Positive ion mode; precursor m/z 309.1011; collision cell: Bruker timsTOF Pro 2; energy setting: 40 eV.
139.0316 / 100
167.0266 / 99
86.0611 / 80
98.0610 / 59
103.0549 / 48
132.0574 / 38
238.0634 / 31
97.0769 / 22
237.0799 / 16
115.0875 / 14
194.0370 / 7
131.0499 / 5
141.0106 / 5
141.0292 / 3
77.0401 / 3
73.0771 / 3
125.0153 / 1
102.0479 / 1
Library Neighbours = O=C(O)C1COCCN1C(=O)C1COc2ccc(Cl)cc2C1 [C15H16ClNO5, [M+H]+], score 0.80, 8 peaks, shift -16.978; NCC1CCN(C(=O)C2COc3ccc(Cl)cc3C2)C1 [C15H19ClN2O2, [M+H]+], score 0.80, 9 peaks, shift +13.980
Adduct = [M+H]+
Neutral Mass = 308.0928
Candidate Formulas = C15H17ClN2O3 (+3.4 ppm), C21H12N2O (-3.7 ppm), C14H17N2O4P (+4.0 ppm), C19H17O2P (-9.1 ppm); 58 CHNOPSFCl formulas within 10 ppm
Formula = C15H17ClN2O3
Fragments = 167.0266 C9H8ClO+, 139.0316 C8H8Cl+, 86.0611 C4H8NO+
Smiles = c1(Cl)ccc2c(c1)CC(C(=O)N1CCNC(=O)CC1)CO2
